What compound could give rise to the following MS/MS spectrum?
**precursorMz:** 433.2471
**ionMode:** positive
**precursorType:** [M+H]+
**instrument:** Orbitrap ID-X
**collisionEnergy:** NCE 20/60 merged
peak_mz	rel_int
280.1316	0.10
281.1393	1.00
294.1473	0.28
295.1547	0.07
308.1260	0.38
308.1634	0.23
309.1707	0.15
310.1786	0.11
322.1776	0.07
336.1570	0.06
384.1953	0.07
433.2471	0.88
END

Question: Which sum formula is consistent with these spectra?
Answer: C23H28N8O
Question: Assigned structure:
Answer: CCn1c(C(=O)N(C2CC2)C2CC2)cc2c3c(ncn3C)c(Nc3cc(C)n(C)n3)nc21
